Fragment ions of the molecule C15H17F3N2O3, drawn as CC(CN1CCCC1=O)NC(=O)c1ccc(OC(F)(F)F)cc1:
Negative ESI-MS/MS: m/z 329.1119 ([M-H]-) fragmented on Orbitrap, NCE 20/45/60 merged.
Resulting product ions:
41.9981	13	CNO-
84.0449	58	C4H6NO-
84.9901	60	CF3O-
329.1114	100	C15H16F3N2O3-
